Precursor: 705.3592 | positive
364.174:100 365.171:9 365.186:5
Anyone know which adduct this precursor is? [2M+Na]+
Give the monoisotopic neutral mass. 341.1852
What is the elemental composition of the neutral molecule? C18H23N5O2
Instrument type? Bruker timsTOF Pro 2
Which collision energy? 40 eV
CCS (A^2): 278.2
